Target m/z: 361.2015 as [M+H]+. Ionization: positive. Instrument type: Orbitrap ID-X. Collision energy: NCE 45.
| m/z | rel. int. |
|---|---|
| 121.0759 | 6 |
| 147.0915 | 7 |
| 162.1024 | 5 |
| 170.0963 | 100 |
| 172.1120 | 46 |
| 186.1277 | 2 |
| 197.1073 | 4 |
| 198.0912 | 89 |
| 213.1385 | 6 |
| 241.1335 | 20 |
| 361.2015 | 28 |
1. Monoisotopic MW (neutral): 360.1950
2. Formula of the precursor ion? C22H25N4O+
3. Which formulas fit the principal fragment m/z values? 241.1335 C15H17N2O+, 213.1385 C14H17N2+, 198.0912 C13H12NO+, 172.1120 C12H14N+, 170.0963 C12H12N+, 162.1024 C9H12N3+, 147.0915 C9H11N2+, 121.0759 C7H9N2+
4. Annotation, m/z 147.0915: C9H11N2+
5. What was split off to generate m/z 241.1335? C7H8N2
6. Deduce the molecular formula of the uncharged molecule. C22H24N4O
7. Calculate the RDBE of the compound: 13
8. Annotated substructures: amide, benzene ring, pyridine, piperazine
9. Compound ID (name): 2,6,8-TRIMETHYL-4-[4-(PYRIDIN-2-YL)PIPERAZINE-1-CARBONYL]QUINOLINE
10. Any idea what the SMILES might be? Cc1cc(C)c2nc(C)cc(C(=O)N3CCN(c4ccccn4)CC3)c2c1
